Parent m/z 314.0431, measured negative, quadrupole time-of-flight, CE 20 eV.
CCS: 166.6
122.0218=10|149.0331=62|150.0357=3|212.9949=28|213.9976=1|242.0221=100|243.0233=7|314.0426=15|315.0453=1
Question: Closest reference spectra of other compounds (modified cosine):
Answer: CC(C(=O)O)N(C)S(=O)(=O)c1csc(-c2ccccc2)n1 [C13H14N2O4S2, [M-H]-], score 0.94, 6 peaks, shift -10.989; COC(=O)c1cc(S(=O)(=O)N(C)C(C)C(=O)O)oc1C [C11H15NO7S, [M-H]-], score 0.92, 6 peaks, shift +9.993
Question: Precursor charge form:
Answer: [M-H]-
Question: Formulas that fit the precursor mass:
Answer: C9H12F3N3O4S (+1.0 ppm), C23H6FN (+6.2 ppm), C17H11F2NOS (-8.1 ppm); 72 CHNOPSFCl formulas within 10 ppm
Question: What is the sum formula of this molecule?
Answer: C9H12F3N3O4S
Question: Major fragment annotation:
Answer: 242.0221 C6H7F3N3O2S-, 212.9949 C5H4F3N2O2S-, 149.0331 C5H4F3N2-
Question: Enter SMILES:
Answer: CC(C(=O)O)N(C)S(=O)(=O)c1c(C(F)(F)F)cnn1C
Question: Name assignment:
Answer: 2-[N-methyl-1-methyl-4-(trifluoromethyl)-1H-pyrazole-5-sulfonamido]propanoic acid
